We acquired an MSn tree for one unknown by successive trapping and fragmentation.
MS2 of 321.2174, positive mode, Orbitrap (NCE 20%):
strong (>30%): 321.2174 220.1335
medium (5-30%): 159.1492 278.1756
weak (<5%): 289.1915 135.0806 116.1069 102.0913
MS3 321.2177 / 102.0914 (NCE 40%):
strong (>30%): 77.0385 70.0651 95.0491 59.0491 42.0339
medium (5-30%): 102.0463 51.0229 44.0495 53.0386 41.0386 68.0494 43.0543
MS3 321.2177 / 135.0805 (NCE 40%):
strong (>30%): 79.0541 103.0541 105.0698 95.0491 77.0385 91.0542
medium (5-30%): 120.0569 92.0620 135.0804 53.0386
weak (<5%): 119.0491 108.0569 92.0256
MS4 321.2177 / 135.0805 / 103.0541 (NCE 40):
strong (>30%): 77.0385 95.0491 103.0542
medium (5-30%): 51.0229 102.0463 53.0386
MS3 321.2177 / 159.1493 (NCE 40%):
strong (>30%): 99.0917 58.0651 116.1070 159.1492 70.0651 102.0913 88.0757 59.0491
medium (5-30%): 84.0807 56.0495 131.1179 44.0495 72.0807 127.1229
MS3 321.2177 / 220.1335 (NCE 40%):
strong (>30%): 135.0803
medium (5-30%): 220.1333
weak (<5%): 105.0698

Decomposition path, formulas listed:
C18H29N2O3+, minus C13H17NO2 gives C5H12NO+
C18H29N2O3+, minus C9H18N2O2 gives C9H11O+, minus CH4O gives C8H7+
C18H29N2O3+, minus C10H10O2 gives C8H19N2O+
C18H29N2O3+, minus C5H11NO gives C13H18NO2+
Ionization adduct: [M+H]+
Which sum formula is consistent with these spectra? C18H28N2O3
Write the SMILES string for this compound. COCCN1CCCN(C(=O)C(C)c2cccc(OC)c2)CC1
